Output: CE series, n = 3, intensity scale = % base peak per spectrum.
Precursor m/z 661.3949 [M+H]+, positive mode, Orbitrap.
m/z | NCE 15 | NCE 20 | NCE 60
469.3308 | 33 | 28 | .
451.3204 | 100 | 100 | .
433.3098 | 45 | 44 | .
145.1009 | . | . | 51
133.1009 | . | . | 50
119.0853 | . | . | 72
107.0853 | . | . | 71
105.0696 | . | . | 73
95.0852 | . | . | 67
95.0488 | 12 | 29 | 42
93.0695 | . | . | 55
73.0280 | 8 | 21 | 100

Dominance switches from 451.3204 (C30H43O3+) to 73.0280 (C3H5O2+) across the collision energy range.
Formula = C37H56O10
Class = Cycloartanols and derivatives
Smiles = CC(=O)OC1CC23CC24CCC(OC2OCC(O)C(O)C2O)C(C)(C)C4CCC3C2(C)CC3OC4(CC(C)C3C12C)OCC1(C)OC14
Name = 26-Deoxyactein
